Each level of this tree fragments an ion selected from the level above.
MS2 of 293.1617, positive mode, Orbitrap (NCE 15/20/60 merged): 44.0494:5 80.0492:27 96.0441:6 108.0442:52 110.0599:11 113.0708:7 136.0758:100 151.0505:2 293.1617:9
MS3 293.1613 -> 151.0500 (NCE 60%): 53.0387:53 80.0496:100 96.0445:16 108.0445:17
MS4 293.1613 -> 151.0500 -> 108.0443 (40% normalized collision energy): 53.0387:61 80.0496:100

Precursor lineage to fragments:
C14H21N4O3+ -(C7H14N2O)-> C7H7N2O2+ -(CHNO)-> C6H6NO+
1. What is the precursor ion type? [M+H]+
2. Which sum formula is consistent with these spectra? C14H20N4O3
3. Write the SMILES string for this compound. c1cnc(OCC)c(CNC(=O)N2CCNC(=O)C2C)c1
